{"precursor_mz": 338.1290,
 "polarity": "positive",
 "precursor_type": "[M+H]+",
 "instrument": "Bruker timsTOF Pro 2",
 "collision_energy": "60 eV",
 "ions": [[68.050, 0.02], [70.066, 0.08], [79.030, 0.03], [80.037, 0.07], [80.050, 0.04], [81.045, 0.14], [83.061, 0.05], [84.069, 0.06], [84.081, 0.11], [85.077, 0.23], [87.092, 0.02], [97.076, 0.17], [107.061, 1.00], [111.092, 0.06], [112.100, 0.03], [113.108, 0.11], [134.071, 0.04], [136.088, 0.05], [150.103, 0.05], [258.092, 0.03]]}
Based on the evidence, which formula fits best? C14H19N5O3S
Molecular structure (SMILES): CC(c1ncccn1)N1CCN(S(=O)(=O)Cc2ccon2)CC1
